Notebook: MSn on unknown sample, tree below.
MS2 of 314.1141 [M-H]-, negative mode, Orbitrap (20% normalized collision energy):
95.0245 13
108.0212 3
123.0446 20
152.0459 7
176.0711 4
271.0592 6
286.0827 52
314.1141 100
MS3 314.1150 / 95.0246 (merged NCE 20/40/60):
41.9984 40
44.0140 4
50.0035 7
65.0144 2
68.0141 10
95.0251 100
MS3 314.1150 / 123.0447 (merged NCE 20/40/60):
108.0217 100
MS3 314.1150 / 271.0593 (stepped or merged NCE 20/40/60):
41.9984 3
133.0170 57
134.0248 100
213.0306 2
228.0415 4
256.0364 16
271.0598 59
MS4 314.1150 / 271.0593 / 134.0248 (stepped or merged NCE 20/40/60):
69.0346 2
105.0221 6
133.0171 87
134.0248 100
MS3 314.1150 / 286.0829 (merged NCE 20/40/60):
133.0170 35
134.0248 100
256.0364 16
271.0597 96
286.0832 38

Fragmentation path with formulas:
C16H16N3O4-, minus C12H13NO3 gives C4H3N2O-
C16H16N3O4-, minus C9H9N3O2 gives C7H7O2-
C16H16N3O4-, minus C3H7 gives C13H9N3O4-
C16H16N3O4-, minus C2H4 gives C14H12N3O4-
Question: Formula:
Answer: C16H17N3O4
Question: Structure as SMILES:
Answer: COc1ccc2c(c1)C(NC(=O)c1cnc(OC)nc1)CCO2
